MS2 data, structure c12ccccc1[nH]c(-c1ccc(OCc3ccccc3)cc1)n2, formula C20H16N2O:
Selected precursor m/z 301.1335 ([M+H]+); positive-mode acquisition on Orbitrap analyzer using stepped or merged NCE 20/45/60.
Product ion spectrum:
91.054=20 C7H7+
181.076=5 C12H9N2+
182.084=78 C12H10N2+
210.079=72 C13H10N2O+
283.101=5
301.133=100 C20H17N2O+
